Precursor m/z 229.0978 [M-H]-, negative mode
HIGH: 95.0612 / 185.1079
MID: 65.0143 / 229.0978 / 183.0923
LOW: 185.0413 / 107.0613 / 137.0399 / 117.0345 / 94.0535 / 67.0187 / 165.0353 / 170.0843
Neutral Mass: 230.1055
Formula: C13H14N2O2
Precursor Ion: C13H13N2O2-
Fragments: 185.1079 C12H13N2-, 183.0923 C12H11N2-, 95.0612 C5H7N2-
Groups: carboxylic acid, benzene ring, pyrazole
Smiles: OC(=O)c1cccc(Cn2nc(C)cc2C)c1
Instrument: Orbitrap ID-X, MSn scans merged into one pseudo-MS2
Collision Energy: stepped or merged NCE 20/30/40/60
